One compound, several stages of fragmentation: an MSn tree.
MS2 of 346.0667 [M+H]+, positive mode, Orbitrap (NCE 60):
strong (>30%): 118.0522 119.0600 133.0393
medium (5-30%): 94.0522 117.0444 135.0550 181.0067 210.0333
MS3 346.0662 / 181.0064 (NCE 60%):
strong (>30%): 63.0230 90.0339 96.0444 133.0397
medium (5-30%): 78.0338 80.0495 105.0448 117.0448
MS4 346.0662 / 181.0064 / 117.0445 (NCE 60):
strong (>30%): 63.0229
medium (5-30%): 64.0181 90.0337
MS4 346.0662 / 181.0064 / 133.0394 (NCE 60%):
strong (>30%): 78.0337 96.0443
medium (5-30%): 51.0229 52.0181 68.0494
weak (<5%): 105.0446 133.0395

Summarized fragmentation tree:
C13H14F2N3O4S+, minus C6H9F2NO2 gives C7H5N2O2S+, minus O2S gives C7H5N2+
C13H14F2N3O4S+, minus C6H9F2NO2 gives C7H5N2O2S+, minus OS gives C7H5N2O+
formula	C13H13F2N3O4S
smiles	O=C(O)C1CN(S(=O)(=O)c2c[nH]c3ncccc23)CCC1(F)F
